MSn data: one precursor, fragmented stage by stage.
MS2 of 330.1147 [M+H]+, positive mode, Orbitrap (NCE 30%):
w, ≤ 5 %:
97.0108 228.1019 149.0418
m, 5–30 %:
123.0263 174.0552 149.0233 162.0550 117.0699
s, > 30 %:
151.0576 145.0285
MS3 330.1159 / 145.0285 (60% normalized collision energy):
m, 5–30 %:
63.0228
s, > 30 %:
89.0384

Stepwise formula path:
C18H20NO3S+, minus C9H15NOS gives C9H5O2+
{"formula": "C18H19NO3S", "smiles": "O=C(NCCC(CCO)c1cccs1)c1cc2ccccc2o1"}
